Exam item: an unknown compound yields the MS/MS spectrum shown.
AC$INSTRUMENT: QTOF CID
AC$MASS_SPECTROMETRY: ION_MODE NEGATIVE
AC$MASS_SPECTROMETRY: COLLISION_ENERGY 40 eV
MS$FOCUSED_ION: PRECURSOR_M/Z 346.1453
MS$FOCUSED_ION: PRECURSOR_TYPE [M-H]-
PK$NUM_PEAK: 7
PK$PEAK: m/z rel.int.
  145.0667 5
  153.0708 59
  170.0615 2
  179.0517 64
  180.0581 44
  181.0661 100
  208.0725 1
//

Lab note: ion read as [M-H]-, so M = 346.1453 + 1.0073 = 347.1526 Da.
The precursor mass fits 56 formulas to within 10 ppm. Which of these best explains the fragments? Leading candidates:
C15H21N7OS -0.7 ppm, 100%
C22H21NO3 +1.2 ppm, 100%
C19H22FNO4 -2.0 ppm, 100%
Candidate C22H21NO3 preferred (+1.2 ppm, RDBE 13); candidates such as C15H21N7OS achieve the same coverage only with more heteroatom kinds.
Product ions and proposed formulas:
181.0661 C13H9O-, loss of C9H11NO2
180.0581 C13H8O-, loss of C9H12NO2
179.0517 C13H7O-, loss of C9H13NO2
153.0708 C12H9-, loss of C10H11NO3
For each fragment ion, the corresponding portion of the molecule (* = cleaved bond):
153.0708 *c1ccccc1-c1ccccc1*
The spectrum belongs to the C22H21NO3 compound O=C(O)c1ccccc1-c1ccccc1C(=O)N1CC2CC=CCC2C1.
